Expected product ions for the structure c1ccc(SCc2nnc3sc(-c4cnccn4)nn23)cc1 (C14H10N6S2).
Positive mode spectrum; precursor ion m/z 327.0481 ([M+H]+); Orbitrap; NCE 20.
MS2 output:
over 30%:
217.029 / 327.048
5 to 30%:
83.990 / 218.037
